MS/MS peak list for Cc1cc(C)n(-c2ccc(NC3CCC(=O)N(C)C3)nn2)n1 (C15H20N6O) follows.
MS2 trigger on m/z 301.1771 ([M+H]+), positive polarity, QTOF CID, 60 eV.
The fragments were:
big peaks (over 30%): 93.0445 [C5H5N2+], 95.0605 [C5H7N2+], 132.0560 [C7H6N3+], 134.0717 [C7H8N3+], 146.0718 [C8H8N3+], 160.0870 [C9H10N3+], 226.1089 [C12H12N5+], 228.1252 [C12H14N5+]
Ion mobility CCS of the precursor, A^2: 163.6
